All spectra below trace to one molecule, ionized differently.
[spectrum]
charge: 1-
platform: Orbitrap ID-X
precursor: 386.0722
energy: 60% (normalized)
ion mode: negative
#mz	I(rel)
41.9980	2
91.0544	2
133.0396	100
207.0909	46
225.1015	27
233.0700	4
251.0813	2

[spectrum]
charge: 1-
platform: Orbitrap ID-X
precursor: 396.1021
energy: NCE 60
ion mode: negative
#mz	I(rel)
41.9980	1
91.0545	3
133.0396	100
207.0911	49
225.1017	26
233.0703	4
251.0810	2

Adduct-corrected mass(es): 351.1028 from 386.0722 as [M+Cl]-, 351.1039 from 396.1021 as [M+HCOO]-.
What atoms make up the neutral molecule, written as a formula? C19H17N3O2S. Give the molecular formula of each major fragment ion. from the [M+Cl]- precursor, 233.0700 C15H9N2O-; 225.1015 C14H13N2O-; 133.0396 C7H5N2O-. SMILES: Cc1ccccc1C(=O)Nc1ccccc1NC(=O)Nc1cccs1.
